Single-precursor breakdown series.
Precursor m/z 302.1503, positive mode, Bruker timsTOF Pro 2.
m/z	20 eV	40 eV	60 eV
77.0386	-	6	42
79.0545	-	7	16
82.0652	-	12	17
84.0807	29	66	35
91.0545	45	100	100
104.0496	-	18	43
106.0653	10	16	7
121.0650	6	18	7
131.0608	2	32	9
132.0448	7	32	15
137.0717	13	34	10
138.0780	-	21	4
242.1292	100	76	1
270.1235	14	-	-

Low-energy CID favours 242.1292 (C14H16N3O+), whereas high-energy CID favours 91.0545 (C7H7+).
ADDUCT	[M+H]+
FRAGMENTS	270.1235 C15H16N3O2+; 242.1292 C14H16N3O+; 138.0780 C7H10N2O+; 137.0717 C7H9N2O+; 132.0448 C8H6NO+; 121.0650 C8H9O+; 106.0653 C7H8N+; 104.0496 C7H6N+
FORMULA	C16H19N3O3
SMILES	COC(C(=O)N1CCCCC1c1ncon1)c1ccccc1
